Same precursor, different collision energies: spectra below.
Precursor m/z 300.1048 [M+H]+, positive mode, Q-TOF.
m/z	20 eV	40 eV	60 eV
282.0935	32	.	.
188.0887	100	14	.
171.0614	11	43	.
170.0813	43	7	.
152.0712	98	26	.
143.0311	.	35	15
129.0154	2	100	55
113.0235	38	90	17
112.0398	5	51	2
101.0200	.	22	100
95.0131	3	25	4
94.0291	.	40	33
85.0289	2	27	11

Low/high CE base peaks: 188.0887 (C9H12F2NO+) / 101.0200 (C5H3F2+).
Anyone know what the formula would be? C14H15F2NO4. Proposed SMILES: CC(COc1ccc(F)cc1F)NC(=O)C1CC1C(=O)O.
